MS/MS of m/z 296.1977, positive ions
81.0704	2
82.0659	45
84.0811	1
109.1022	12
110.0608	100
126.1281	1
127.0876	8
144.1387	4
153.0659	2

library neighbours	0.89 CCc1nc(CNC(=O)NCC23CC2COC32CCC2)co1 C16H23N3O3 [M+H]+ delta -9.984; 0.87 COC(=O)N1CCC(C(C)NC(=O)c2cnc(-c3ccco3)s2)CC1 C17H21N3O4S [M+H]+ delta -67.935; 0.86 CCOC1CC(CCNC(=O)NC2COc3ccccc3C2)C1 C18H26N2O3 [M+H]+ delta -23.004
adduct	[M+H]+
formula	C15H25N3O3
precursor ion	C15H26N3O3+
fragments	144.1387 C8H18NO+; 127.0876 C6H11N2O+; 110.0608 C6H8NO+; 109.1022 C8H13+; 82.0659 C5H8N+
smiles	CCc1nc(CNC(=O)NCC2CCCC(C)(C)O2)co1
instrument	Bruker timsTOF Pro 2
collision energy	40 eV
ccs	170.2
